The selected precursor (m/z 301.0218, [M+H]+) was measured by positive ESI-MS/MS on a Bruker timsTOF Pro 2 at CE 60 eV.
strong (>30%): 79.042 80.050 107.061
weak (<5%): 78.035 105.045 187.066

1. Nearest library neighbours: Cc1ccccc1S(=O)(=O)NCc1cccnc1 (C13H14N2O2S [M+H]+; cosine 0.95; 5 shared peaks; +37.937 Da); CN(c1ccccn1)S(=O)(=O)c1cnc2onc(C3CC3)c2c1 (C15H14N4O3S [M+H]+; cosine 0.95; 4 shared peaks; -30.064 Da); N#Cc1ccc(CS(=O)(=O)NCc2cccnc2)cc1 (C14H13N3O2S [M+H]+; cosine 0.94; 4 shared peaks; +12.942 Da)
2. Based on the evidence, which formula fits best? C12H10ClFN2O2S
3. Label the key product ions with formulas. 107.061 C6H7N2+, 80.050 C5H6N+
4. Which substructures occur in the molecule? sulfonamide; benzene ring; pyridine; aryl fluoride; aryl chloride
5. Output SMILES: CN(c1ccccn1)S(=O)(=O)c1ccc(F)cc1Cl
6. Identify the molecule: 2-chloro-4-fluoro-N-methyl-N-(pyridin-2-yl)benzene-1-sulfonamide
